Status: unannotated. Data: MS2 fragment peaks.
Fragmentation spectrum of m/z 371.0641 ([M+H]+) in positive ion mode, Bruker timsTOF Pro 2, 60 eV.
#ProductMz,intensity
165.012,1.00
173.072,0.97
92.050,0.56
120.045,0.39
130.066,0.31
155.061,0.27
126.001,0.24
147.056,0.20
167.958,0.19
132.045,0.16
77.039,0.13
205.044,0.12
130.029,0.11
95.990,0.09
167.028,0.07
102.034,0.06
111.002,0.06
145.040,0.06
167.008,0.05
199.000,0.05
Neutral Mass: 370.0558
Fragments: 173.072 C10H9N2O+, 165.012 C7H5N2OS+, 155.061 C10H7N2+
Diagnostic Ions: 77.039 = phenyl
Formula: C17H14N4O2S2
Groups: thioether, benzene ring, thiophene, pyrimidine
Smiles: c1ccc2nc(C(C)Sc3nc4ccsc4c(=O)n3C)[nH]c(=O)c2c1
